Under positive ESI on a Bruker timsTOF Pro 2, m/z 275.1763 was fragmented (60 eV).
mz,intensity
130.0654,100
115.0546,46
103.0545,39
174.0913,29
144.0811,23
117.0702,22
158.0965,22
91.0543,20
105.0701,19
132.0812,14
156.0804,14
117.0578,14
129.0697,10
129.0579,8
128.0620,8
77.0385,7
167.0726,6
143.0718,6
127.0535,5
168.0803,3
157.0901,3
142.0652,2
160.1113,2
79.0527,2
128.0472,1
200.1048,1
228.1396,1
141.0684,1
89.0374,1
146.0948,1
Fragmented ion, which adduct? [M+H]+
Empirical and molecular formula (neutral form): C16H22N2O2
Detected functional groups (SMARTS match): amide; tertiary amine; benzene ring
What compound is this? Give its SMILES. NC(=O)C1Cc2ccccc2CN1CCOC1CCC1
